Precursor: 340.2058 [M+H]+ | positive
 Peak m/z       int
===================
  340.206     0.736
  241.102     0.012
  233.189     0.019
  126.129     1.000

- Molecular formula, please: C17H29N3O2S
- formula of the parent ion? C17H30N3O2S+
- Formula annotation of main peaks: 126.129 C8H16N+
- Give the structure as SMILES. CCCS(=O)(=O)Nc1cccc(NC2CCN(CC)C(C)C2)c1
- Instrument: Bruker timsTOF Pro 2
- Which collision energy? 20 eV
- Collision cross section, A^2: 178.1
